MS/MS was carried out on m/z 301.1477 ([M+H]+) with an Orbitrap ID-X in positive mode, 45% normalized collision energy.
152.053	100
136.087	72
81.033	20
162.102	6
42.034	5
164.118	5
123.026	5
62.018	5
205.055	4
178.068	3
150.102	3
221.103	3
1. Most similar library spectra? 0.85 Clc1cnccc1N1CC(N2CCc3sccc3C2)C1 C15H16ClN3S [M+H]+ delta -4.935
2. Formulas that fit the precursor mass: C14H22FN2O2P (+0.4 ppm), C16H20N4S (-1.5 ppm), C11H23F2N2O3P (-3.4 ppm), C8H19ClF2N8 (+5.0 ppm); 14 CHNOPSFCl formulas within 5 ppm
3. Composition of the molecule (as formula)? C16H20N4S
4. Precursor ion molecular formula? C16H21N4S+
5. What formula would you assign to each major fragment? 178.068 C10H12NS+, 164.118 C9H14N3+, 162.102 C9H12N3+, 152.053 C8H10NS+, 150.102 C8H12N3+, 136.087 C7H10N3+, 123.026 C7H7S+, 42.034 C2H4N+
6. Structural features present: tertiary amine, thiophene, pyrimidine
7. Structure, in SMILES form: Cc1ncnc(N2CC(N3CCc4sccc4C3)C2)c1C
